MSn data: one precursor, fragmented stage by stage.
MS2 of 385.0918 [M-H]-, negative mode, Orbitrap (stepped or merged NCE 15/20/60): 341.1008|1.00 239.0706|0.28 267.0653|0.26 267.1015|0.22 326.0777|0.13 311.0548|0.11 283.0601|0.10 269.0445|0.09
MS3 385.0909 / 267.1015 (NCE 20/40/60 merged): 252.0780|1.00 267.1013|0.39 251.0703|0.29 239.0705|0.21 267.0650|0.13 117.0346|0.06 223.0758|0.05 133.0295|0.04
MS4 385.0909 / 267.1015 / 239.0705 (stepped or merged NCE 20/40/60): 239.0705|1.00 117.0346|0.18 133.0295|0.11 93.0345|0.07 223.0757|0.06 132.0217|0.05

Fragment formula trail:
C20H17O8-, minus C3H2O5 gives C17H15O3-, minus C2H4 gives C15H11O3-
formula	C20H18O8
class	Benzene and substituted derivatives / Biphenyls and derivatives
smiles	COc1cc(-c2ccc(O)cc2)c(OC)c(O)c1C1=CC(=O)OC1CC(=O)O
name	Terphenolide
